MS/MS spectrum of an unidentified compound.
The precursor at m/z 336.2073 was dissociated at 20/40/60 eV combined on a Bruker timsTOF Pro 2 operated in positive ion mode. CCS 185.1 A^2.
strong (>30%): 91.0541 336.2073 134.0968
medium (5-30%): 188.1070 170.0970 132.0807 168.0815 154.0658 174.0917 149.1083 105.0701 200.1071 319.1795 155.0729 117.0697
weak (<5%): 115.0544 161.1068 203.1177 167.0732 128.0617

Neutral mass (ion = [M+H]+): 336.2073 - 1.0073 = 335.2000 Da.
Of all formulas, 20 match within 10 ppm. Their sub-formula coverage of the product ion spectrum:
C21H25N3O +0.8 ppm, 100%
C18H26FN3O2 -2.6 ppm, 95%
C19H30NO2P -4.2 ppm, 88%
C14H22FN9 +5.4 ppm, 100%
C18H29N3OS -9.3 ppm, 88%
Candidates C21H25N3O and C14H22FN9 share identical fragment coverage; final call C21H25N3O (+0.8 ppm, RDBE 11).
What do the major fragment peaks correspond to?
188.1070 C12H14NO+, loss of C9H12N2
170.0970 C12H12N+, loss of C9H14N2O
134.0968 C9H12N+, loss of C12H14N2O
132.0807 C9H10N+, loss of C12H16N2O
91.0541 C7H7+, loss of C14H19N3O; benzyl/tropylium
Q: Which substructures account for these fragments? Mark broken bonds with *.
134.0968 *N1CCc2ccccc2C1
132.0807 *N1CCc2ccccc2C1
91.0541 *Cc1ccccc1
It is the C21H25N3O compound drawn as NC1CN(Cc2ccccc2)CC1C(=O)N1CCc2ccccc2C1.
